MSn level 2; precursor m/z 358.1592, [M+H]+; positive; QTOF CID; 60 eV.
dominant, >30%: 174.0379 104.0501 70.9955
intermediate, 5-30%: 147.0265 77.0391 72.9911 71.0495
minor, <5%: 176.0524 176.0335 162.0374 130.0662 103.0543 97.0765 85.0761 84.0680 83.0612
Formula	C19H23N3O2S
Smiles	n1c(CN2CCN(C(=O)C3CCCO3)CC2)csc1-c1ccccc1
